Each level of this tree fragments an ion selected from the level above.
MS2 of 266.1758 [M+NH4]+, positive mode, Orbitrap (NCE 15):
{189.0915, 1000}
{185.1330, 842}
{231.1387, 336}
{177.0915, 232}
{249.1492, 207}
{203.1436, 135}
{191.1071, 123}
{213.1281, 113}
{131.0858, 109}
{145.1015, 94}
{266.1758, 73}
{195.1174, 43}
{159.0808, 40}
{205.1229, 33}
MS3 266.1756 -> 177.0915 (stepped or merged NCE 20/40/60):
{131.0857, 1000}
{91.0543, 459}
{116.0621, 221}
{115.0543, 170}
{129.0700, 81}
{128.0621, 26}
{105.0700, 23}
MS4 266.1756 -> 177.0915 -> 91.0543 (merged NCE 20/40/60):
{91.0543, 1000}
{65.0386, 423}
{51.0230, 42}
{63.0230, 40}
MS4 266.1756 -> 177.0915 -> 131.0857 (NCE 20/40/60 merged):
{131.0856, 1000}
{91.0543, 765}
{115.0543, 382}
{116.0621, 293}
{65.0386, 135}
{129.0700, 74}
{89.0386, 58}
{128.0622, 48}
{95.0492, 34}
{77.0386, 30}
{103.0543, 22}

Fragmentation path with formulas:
C15H24NO3+ -(C4H11NO)-> C11H13O2+ -(C4H6O2)-> C7H7+
C15H24NO3+ -(C4H11NO)-> C11H13O2+ -(CH2O2)-> C10H11+
1. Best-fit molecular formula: C15H20O3
2. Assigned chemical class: Terpene lactones
3. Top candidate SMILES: C=C1C(=O)OC23C1CCC(C)C2CCC1(C)OC13
4. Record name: Arteannuin B
